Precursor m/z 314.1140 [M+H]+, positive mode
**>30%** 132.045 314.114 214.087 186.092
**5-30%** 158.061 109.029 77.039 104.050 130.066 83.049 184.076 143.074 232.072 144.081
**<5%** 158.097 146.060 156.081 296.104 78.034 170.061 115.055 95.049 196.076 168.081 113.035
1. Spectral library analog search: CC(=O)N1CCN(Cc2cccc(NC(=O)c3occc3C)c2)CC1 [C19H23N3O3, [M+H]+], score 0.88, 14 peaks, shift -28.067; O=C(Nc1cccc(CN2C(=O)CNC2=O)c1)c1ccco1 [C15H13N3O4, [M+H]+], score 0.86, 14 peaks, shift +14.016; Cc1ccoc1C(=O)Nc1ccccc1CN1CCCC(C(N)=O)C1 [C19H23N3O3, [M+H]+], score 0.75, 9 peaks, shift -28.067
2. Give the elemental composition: C16H15N3O4
3. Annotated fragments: 214.087 C13H12NO2+; 186.092 C12H12NO+; 132.045 C8H6NO+
4. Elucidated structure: Cc1ccoc1C(=O)Nc1cccc(CN2C(=O)CNC2=O)c1
5. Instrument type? Bruker timsTOF Pro 2
6. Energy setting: 20/40/60 eV combined
7. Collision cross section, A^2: 169.6
